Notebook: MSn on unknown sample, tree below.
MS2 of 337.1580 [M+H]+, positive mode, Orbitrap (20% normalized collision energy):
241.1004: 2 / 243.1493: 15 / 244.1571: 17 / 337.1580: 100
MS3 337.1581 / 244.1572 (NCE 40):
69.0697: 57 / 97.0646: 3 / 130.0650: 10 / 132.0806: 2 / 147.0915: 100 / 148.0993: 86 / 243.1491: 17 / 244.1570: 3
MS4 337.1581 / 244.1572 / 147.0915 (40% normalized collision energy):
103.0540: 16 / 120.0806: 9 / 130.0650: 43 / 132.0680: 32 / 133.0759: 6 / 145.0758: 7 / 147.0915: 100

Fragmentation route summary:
C17H25N2O3S+, minus C2H5O2S gives C15H20N2O+, minus C6H9O gives C9H11N2+
Which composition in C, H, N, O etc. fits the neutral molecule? C17H24N2O3S
Which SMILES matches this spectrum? CCS(=O)(=O)N1CCCc2ccc(NC(=O)C3CCCC3)cc21
Give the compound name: N-[1-(ethanesulfonyl)-1,2,3,4-tetrahydroquinolin-7-yl]cyclopentanecarboxamide
